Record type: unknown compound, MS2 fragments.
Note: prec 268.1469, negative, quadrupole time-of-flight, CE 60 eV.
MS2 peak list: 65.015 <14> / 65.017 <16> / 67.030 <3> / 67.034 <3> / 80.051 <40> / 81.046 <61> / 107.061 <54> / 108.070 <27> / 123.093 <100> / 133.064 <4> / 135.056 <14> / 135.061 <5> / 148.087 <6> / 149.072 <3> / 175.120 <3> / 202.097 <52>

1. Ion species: [M-H]-
2. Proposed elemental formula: C13H20FN3O2
3. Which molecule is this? [(2S,4S)-1-(3-tert-butyl-1H-pyrazole-5-carbonyl)-4-fluoropyrrolidin-2-yl]methanol
4. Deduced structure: CC(C)(C)c1cc(C(=O)N2CC(F)CC2CO)[nH]n1
